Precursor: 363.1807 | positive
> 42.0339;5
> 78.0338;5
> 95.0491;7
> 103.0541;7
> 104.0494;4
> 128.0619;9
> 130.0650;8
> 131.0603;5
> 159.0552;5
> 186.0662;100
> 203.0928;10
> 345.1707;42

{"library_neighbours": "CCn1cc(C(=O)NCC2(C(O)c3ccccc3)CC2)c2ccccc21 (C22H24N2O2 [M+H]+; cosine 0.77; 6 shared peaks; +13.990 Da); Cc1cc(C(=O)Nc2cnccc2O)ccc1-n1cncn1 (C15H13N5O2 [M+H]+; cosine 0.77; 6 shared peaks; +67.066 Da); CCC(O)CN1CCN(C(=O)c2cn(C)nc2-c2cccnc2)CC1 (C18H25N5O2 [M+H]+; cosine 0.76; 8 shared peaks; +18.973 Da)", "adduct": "[M+H]+", "neutral_mass": "362.1743", "candidate_formulas": "C16H23ClN8 (0.0 ppm), C21H22N4O2 (-2.4 ppm), C18H31FO2S2 (-4.2 ppm), C13H29ClF2N4OS (+4.3 ppm); 34 CHNOPSFCl formulas within 5 ppm", "formula": "C21H22N4O2", "fragments": "345.1707 C21H21N4O+, 203.0928 C10H11N4O+, 186.0662 C10H8N3O+, 159.0552 C9H7N2O+, 130.0650 C9H8N+, 128.0619 C10H8+, 103.0541 C8H7+, 42.0339 C2H4N+", "rdbe": "13", "smiles": "Cn1cc(C(=O)NCC2(C(O)c3ccccc3)CC2)c(-c2cccnc2)n1", "instrument": "Orbitrap ID-X, MSn scans merged into one pseudo-MS2", "collision_energy": "stepped or merged NCE 15/20/40/60"}
